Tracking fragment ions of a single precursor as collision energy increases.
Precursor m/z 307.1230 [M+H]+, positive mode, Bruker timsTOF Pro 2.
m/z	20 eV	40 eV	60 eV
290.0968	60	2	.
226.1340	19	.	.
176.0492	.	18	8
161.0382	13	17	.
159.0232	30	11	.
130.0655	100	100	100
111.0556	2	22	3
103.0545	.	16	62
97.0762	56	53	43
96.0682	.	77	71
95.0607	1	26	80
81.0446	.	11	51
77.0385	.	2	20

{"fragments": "290.0968 C14H16N3O2S+, 161.0382 C5H9N2O2S+, 130.0655 C9H8N+, 103.0545 C8H7+, 97.0762 C5H9N2+, 96.0682 C5H8N2+, 95.0607 C5H7N2+, 81.0446 C4H5N2+", "formula": "C14H18N4O2S", "smiles": "Cc1ncc(S(=O)(=O)NC2Cc3ccccc3C2N)n1C", "name": "N-[(1R,2R)-1-amino-2,3-dihydro-1H-inden-2-yl]-1,2-dimethyl-1H-imidazole-5-sulfonamide"}
